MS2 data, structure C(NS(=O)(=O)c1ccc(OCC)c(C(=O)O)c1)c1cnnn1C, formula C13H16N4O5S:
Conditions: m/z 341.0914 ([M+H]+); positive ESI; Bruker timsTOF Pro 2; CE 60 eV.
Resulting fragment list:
200.002: 253
137.024: 367
133.065: 100
130.041: 407
120.057: 118
120.021: 999
111.067: 351
105.034: 470
97.051: 544
92.026: 262
91.055: 308
91.018: 183
89.039: 151
84.056: 241
81.034: 149
77.039: 118
